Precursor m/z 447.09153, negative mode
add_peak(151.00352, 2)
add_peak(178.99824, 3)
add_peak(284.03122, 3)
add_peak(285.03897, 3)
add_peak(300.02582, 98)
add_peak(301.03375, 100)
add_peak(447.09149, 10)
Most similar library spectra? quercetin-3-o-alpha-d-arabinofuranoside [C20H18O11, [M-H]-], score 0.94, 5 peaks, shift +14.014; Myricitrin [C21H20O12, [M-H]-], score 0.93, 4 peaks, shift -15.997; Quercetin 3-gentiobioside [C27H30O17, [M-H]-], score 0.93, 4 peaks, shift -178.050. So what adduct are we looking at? [M-H]-. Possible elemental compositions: C20H23F3O4S2 (-0.4 ppm), C16H20ClF2N6O3P (-0.7 ppm), C27H22Cl2O2 (-2.0 ppm), C21H20O11 (-3.9 ppm), C16H22F5N2O3PS (-4.7 ppm); 176 CHNOPSFCl formulas within 5 ppm. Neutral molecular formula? C21H20O11. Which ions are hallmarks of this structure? 151.00352 = flavonoid A-ring RDA ion (1,3A-). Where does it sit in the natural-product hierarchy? Shikimates and Phenylpropanoids; Flavonoids. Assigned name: quercitrin. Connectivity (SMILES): CC1OC(Oc2c(-c3ccc(O)c(O)c3)oc3cc(O)cc(O)c3c2=O)C(O)C(O)C1O. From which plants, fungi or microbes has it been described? Hypericum perforatum, Malus pumila, Malus domestica, Hypericum maculatum and others. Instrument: Orbitrap ID-X. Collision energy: NCE 30%.
